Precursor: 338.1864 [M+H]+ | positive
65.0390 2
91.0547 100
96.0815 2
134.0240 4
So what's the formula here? C20H23N3O2. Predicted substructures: amide; tertiary amine; nitrile; benzene ring; pyrrolidine; furan. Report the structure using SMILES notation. Cc1oc(C#N)cc1C(=O)NC(C)C1CCN(Cc2ccccc2)C1. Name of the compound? N-[1-(1-benzylpyrrolidin-3-yl)ethyl]-5-cyano-2-methylfuran-3-carboxamide. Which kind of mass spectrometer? Bruker timsTOF Pro 2. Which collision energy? 60 eV. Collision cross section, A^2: 189.3.
